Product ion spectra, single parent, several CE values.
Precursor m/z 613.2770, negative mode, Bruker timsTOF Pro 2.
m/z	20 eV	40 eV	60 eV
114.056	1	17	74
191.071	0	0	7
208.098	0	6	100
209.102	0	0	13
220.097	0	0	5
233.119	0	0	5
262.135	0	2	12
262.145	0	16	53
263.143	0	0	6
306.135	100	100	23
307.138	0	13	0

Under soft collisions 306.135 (C16H20NO5-) leads; under hard collisions 208.098 (C11H14NO3-) leads.
- How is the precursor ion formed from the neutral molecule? [2M-H]-
- Major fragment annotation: 306.135 C16H20NO5-; 262.145 C15H20NO3-; 208.098 C11H14NO3-; 114.056 C5H8NO2-
- Write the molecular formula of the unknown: C16H21NO5
- Propose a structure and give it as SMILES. COc1cc(CCC(=O)N2CCC(C(=O)O)C2)cc(OC)c1
- Annotated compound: 1-[3-(3,5-dimethoxyphenyl)propanoyl]pyrrolidine-3-carboxylic acid
